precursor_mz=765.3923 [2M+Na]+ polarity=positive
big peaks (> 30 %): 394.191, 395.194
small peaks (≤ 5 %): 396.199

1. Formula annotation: C21H26FN3O2
2. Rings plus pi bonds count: 10
3. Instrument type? Bruker timsTOF Pro 2
4. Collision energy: 20 eV
5. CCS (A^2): 268.3
